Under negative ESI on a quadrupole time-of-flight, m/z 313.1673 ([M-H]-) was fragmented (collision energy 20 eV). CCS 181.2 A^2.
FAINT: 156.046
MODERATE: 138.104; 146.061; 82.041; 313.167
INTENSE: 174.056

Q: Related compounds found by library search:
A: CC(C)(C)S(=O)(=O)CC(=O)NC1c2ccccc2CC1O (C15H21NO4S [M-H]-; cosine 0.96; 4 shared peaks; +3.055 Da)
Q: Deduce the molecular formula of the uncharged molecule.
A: C17H22N4O2
Q: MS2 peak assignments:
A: 174.056 C10H8NO2-, 146.061 C9H8NO-, 138.104 C7H12N3-, 82.041 C3H4N3-
Q: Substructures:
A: alcohol; urea; benzene ring; pyrazole
Q: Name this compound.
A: 3-(1-tert-butyl-1H-pyrazol-5-yl)-1-(2-hydroxy-2,3-dihydro-1H-inden-1-yl)urea
Q: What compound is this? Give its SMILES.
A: c1ccc2c(c1)CC(O)C2NC(=O)Nc1ccnn1C(C)(C)C
